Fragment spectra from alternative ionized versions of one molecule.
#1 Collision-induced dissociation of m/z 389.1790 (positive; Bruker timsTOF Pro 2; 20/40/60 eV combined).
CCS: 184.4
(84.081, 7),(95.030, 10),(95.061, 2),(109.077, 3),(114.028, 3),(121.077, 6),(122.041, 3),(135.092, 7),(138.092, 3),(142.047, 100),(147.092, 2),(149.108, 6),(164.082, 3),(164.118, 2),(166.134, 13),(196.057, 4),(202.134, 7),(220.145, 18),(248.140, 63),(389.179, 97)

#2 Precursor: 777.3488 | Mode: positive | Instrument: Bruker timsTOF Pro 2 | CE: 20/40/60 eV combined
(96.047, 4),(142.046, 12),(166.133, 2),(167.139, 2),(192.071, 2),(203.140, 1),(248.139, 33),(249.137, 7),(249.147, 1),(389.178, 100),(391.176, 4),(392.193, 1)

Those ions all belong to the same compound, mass 388.1717 from 389.1790 as [M+H]+, 388.1708 from 777.3488 as [2M+H]+.
Which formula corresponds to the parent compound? C20H22F2N4O2. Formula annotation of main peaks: from the [M+H]+ precursor, 248.140 C13H18N3O2+, 220.145 C12H18N3O+, 166.134 C9H16N3+, 142.047 C7H6F2N+, 84.081 C5H10N+. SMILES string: C1CC(c2c[nH]nc2C)CCN1C(=O)C1CC(=O)N(c2ccc(F)cc2F)C1.
